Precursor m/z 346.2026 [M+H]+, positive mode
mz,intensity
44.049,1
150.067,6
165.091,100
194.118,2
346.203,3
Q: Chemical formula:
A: C20H27NO4
Q: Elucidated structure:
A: COc1ccc(CCNCC(O)COc2cccc(C)c2)cc1OC
Q: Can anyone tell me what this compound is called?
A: Bevantolol
Q: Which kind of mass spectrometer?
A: Orbitrap ID-X
Q: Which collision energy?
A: NCE 30%
